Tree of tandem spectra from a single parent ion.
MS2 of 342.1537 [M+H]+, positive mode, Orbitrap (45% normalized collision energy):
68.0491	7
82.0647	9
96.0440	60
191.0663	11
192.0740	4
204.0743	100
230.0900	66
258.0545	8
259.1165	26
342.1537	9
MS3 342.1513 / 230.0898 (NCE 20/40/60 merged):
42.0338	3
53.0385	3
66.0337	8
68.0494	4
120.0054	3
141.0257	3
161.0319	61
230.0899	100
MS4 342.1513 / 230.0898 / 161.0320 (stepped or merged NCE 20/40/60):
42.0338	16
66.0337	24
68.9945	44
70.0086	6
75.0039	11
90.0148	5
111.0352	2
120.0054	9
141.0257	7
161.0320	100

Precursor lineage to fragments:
C15H19F3N5O+, minus C5H8N2O gives C10H11F3N3+, minus C4H7N gives C6H4F3N2+
Which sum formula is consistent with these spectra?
C15H18F3N5O
Structure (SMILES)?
Cc1nc(N2CCN(Cc3cc(C)no3)CC2)cc(C(F)(F)F)n1
